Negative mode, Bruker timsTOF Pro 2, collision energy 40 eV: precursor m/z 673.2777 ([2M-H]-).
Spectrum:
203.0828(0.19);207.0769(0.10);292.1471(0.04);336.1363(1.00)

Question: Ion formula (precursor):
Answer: C38H37N6O6-
Question: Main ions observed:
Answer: 336.1363 C19H18N3O3-; 292.1471 C18H18N3O-; 207.0769 C10H11N2O3-; 203.0828 C11H11N2O2-
Question: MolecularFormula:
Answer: C19H19N3O3
Question: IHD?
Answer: 12
Question: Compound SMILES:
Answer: O=C(CCc1ccccn1)NC(Cc1c[nH]c2ccccc12)C(=O)O
